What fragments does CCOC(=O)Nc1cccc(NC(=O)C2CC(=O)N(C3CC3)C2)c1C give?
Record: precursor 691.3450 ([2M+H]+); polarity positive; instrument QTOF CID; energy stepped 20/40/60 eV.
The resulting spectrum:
346.176	999	C18H24N3O4+
277.118	132	C14H17N2O4+
70.065	62	C4H8N+
318.143	44	C16H20N3O4+
231.078	41	C12H11N2O3+
CCS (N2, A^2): 263.6
